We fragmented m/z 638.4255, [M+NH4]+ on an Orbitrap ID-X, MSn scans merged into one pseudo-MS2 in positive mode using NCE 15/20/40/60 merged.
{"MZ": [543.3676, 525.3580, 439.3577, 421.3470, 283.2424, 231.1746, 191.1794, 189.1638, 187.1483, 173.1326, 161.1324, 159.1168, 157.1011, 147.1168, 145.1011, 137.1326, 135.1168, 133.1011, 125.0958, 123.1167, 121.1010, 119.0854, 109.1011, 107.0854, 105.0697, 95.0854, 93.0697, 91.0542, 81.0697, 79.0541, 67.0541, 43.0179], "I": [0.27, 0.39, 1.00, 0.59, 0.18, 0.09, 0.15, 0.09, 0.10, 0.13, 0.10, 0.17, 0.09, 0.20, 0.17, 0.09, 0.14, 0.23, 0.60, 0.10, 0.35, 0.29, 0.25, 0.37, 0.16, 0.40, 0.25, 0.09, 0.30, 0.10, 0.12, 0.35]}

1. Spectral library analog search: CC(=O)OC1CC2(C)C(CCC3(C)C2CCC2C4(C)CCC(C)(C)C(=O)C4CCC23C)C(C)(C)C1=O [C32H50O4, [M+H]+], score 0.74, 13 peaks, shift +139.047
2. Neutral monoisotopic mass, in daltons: 620.3924
3. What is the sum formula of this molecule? C35H56O9
4. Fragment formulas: 525.3580 C33H49O5+; 439.3577 C30H47O2+; 421.3470 C30H45O+; 125.0958 C8H13O+; 121.1010 C9H13+; 107.0854 C8H11+; 95.0854 C7H11+; 43.0179 C2H3O+
5. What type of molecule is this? Prenol lipids / Triterpenoids
6. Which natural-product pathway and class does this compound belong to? Terpenoids; Triterpenoids
7. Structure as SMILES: C=C(C)C(O)CCC(C)(O)C1(O)CCC2(C)C1C(OC(C)=O)CC1C3(C)CCC(OC(=O)CC(=O)O)C(C)(C)C3CCC12C
8. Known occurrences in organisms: Betula pendula
